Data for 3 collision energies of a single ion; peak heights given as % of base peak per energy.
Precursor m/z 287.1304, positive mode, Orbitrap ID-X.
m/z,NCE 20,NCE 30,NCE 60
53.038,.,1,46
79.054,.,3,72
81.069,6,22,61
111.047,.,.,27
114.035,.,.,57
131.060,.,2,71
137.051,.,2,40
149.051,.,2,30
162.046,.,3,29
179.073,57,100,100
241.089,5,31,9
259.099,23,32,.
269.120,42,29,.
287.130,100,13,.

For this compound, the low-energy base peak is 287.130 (C15H16FN4O+) and the high-energy base peak is 179.073 (C8H8FN4+).
Adduct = [M+H]+
Fragments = 269.120 C15H14FN4+, 259.099 C13H12FN4O+, 241.089 C13H10FN4+, 179.073 C8H8FN4+, 162.046 C8H5FN3+, 81.069 C6H9+, 79.054 C6H7+, 53.038 C4H5+
Formula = C15H15FN4O
Smiles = c1(F)cccnc1-n1ccc(NC(=O)C2CC23CCC3)n1
Name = N-[1-(3-fluoropyridin-2-yl)-1H-pyrazol-3-yl]spiro[2.3]hexane-1-carboxamide
